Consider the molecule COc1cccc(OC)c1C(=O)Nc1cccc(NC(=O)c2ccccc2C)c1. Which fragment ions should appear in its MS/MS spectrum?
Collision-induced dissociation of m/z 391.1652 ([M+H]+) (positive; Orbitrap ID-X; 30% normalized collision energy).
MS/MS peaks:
strong (>30%): 165.055
medium (5-30%): 147.092 149.023 391.167
weak (<5%): 57.070 71.085 139.075 253.098
